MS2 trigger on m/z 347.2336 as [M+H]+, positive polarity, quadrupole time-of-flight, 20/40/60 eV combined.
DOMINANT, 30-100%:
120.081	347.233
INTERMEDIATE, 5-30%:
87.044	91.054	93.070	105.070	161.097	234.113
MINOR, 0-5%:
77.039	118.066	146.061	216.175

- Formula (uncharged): C20H30N2O3
- Resolved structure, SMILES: CC1CC(C)CN(Cc2ccccc2CNC(=O)C2COCCO2)C1
